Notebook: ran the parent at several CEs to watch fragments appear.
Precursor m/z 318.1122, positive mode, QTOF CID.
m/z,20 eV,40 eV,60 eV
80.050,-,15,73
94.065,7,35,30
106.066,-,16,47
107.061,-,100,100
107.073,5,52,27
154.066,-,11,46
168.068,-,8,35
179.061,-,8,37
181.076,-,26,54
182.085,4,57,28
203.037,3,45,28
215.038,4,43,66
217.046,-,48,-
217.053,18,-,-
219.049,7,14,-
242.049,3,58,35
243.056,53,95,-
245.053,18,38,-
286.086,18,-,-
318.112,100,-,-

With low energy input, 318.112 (C15H17ClN5O+) is the prominent product ion; with high energy input, 107.061 (C6H7N2+) is.
{"adduct": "[M+H]+", "formula": "C15H16ClN5O", "smiles": "COC1CN(c2cccc(Cl)c2C#N)CC1c1cn(C)nn1", "name": "2-chloro-6-[(3S,4S)-3-methoxy-4-(1-methyl-1H-1,2,3-triazol-4-yl)pyrrolidin-1-yl]benzonitrile"}
